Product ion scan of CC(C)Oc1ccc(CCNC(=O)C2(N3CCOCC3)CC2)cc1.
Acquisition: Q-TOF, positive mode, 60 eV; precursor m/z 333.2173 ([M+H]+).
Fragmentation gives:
Ion m/z  height %  Ion
68.0495  9  C4H6N+
69.0698  3
70.0653  6  C4H8N+
77.0384  14  C6H5+
80.0494  3  C5H6N+
82.0650  9  C5H8N+
84.0445  4  C4H6NO+
86.0605  14  C4H8NO+
91.0543  8  C7H7+
93.0704  6  C7H9+
94.0651  6  C6H8N+
96.0813  31  C6H10N+
98.0609  7  C5H8NO+
98.0963  28  C6H12N+
100.0759  3  C5H10NO+
103.0541  9  C8H7+
108.0810  5  C7H10N+
111.0686  3  C6H9NO+
121.0649  13  C8H9O+
126.0916  100  C7H12NO+
Ion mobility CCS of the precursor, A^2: 182.6
